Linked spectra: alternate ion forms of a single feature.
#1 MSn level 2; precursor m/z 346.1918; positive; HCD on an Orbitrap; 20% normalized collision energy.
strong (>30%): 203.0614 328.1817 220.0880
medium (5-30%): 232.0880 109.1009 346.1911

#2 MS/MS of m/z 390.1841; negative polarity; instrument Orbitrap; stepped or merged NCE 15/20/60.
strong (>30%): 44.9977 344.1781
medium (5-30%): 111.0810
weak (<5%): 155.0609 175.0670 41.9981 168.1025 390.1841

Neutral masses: 345.1845 from 346.1918 as [M+H]+, 345.1859 from 390.1841 as [M+HCOO]-.
- Formula: C19H24FN3O2
- What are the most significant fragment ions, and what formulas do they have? from the [M+H]+ precursor, 328.1817 C19H23FN3O+; 232.0880 C12H11FN3O+; 220.0880 C11H11FN3O+; 203.0614 C11H8FN2O+; 109.1009 C8H13+
- Compound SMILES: C1(C)(CNC(=O)c2cc(-c3cnn(C)c3)ccc2F)CCCCC1O
